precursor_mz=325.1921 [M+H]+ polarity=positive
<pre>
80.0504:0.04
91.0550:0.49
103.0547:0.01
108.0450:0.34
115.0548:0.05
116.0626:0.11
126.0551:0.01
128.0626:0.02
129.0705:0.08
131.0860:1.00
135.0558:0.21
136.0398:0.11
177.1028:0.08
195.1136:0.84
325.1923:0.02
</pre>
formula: C20H24N2O2
precursor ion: C20H25N2O2+
fragments: 195.1136 C10H15N2O2+, 135.0558 C7H7N2O+, 131.0860 C10H11+, 108.0450 C6H6NO+, 91.0550 C7H7+
groups: amide; benzene ring; pyridine
smiles: CCCN(C(=O)c1cc(C)cc(O)n1)C1CCc2ccccc2C1
instrument: Bruker timsTOF Pro 2
collision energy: stepped 20/40/60 eV
ccs: 178.0
